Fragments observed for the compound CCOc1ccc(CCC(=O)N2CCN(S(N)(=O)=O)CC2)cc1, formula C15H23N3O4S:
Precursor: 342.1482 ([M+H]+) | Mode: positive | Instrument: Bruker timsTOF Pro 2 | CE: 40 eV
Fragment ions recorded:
m/z,abundance,Ion
107.049,100,C7H7O+
135.081,73,C9H11O+
87.092,50,C4H11N2+
149.038,8,C4H9N2O2S+
77.039,3,C6H5+
121.065,3,C8H9O+
85.077,2,C4H9N2+
